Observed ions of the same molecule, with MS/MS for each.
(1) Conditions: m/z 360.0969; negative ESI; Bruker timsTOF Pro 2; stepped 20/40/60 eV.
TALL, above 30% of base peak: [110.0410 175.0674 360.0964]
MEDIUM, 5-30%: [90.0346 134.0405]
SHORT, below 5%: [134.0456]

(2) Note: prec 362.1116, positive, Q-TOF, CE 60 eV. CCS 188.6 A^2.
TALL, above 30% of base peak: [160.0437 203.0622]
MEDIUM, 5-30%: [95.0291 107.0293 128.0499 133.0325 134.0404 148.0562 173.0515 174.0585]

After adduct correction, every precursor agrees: 361.1042 from 360.0969 as [M-H]-; 361.1043 from 362.1116 as [M+H]+.
Deduce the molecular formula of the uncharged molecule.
C18H14F3N3O2
Annotate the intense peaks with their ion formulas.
from the [M-H]- precursor, 175.0674 C10H8FN2-; 110.0410 C6H5FN-; 90.0346 C6H4N-
Top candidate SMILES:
c1ccc(-n2nc(C(=O)Nc3ccc(OC(F)F)cc3)cc2C)cc1F
